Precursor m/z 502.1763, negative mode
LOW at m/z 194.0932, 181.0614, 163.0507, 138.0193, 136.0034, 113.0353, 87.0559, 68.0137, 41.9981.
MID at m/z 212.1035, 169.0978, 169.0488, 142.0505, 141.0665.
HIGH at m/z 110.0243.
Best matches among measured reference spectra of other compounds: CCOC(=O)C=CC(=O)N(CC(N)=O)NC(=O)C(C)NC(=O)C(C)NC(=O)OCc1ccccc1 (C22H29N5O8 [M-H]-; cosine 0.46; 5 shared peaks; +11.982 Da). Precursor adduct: [M+Cl]-. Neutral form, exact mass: 467.2068. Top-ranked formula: C22H30FN3O7. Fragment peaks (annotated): 212.1035 C9H14N3O3-, 169.0978 C8H13N2O2-, 142.0505 C6H8NO3-, 141.0665 C6H9N2O2-, 110.0243 C5H4NO2-. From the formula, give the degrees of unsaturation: 9. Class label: Organic acids and derivatives > Peptidomimetics > Hybrid peptides. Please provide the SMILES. O=C(NC(CC(=O)OC)C(=O)CF)C(C)NC(=O)C(NC(=O)OCc1ccccc1)C(C)C. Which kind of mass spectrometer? Orbitrap ID-X. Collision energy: 60% (normalized).
